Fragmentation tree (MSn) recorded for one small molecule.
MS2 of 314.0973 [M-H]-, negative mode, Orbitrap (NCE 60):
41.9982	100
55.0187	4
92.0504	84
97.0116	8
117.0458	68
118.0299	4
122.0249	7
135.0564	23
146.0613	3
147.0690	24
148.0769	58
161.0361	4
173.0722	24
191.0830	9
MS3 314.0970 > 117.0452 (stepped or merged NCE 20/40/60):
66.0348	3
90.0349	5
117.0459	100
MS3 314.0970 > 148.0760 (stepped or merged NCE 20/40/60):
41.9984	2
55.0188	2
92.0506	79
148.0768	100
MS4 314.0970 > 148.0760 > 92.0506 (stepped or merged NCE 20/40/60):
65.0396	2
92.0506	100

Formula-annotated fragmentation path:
C16H16N3O2S- -(C9H11NO2S)-> C7H5N2-
C16H16N3O2S- -(C7H6N2OS)-> C9H10NO- -(C3H4O)-> C6H6N-
Formula: C16H17N3O2S. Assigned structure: CCC(=O)Nc1ccc(C(=O)NN=Cc2sccc2C)cc1.
